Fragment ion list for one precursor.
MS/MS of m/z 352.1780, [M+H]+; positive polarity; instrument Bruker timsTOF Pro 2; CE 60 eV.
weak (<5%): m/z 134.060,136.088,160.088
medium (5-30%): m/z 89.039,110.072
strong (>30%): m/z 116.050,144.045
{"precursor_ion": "C19H22N5O2+", "formula": "C19H21N5O2", "groups": "amide, methoxy, benzene ring, indole, pyrrolidine", "smiles": "C1CC1c1n[nH]c(C2CC(OC)CN2C(=O)c2cccc3cc[nH]c23)n1"}
